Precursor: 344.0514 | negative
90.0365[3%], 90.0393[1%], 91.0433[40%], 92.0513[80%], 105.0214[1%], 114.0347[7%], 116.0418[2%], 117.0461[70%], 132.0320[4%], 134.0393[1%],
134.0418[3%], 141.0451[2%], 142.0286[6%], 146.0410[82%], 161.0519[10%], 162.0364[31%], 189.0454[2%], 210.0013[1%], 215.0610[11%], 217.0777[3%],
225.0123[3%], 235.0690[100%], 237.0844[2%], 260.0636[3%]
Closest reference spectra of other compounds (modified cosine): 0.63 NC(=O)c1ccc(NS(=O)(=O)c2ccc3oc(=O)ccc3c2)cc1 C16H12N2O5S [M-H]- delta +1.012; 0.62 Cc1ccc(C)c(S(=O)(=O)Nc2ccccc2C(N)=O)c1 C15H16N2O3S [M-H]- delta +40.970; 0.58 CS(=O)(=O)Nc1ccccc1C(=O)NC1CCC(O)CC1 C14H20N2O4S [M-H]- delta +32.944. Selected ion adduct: [M-H]-. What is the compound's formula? C16H12FN3O3S. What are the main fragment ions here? 146.0410 C9H5FN-, 117.0461 C7H5N2-, 91.0433 C6H5N-. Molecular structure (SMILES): NC(=O)c1ccccc1NS(=O)(=O)c1ccc(F)c2ncccc12. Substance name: 2-(8-fluoroquinoline-5-sulfonamido)benzamide. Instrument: Bruker timsTOF Pro 2. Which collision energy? 60 eV. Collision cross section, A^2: 170.9.
